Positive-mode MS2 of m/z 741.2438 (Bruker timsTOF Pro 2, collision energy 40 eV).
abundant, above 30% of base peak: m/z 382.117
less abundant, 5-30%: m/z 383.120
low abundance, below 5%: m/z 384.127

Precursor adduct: [2M+Na]+. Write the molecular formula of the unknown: C21H17N3O3. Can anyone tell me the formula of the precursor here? C42H34N6NaO6+.
